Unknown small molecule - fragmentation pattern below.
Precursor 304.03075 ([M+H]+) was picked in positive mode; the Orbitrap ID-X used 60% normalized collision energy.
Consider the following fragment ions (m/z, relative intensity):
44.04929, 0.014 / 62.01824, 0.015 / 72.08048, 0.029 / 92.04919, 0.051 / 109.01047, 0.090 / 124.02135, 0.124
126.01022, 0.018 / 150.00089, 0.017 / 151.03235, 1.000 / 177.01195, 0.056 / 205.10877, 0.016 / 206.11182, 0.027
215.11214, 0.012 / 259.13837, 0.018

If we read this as [M+H]+, the neutral should be 304.03075 - 1.0073 = 303.0235 Da.
Of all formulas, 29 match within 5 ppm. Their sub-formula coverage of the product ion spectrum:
C6H12Cl2FN7S -0.4 ppm, 95%
C14H10ClN3OS +0.5 ppm, 95%
C13H10N3O2PS +1.1 ppm, 95%
C12H9N5OS2 -4.5 ppm, 95%
C9H10ClF4N3S +4.8 ppm, 95%
C14H10ClN3OS and C12H9N5OS2 explain the fragments about equally well. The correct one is C14H10ClN3OS (+0.5 ppm, RDBE 11).
Fragment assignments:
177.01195 C8H5N2OS+, loss of C6H6ClN
151.03235 C7H7N2S+, loss of C7H4ClNO
92.04919 C6H6N+, loss of C8H5ClN2OS
Bond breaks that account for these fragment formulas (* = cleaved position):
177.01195 *C(=O)Nc1nc2ccccc2s1
151.03235 *Nc1nc2ccccc2s1
92.04919 *Nc1ccccc1*
Hence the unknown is O=C(Nc1nc2ccccc2s1)Nc1ccccc1Cl, corresponding to C14H10ClN3OS.
